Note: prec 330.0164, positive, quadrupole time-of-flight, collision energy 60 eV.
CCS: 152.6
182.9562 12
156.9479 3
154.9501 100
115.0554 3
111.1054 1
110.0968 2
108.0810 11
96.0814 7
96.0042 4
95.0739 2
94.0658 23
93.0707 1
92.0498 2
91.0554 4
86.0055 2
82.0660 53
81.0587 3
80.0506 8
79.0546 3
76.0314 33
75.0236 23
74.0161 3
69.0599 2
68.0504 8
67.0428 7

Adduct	[M+H-H2O]+
Formula	C13H18BrNO3S
Groups	alcohol, sulfonamide, benzene ring, aryl bromide
Smiles	C(C)(C)(O)CN(C1CC1)S(=O)(=O)c1ccccc1Br
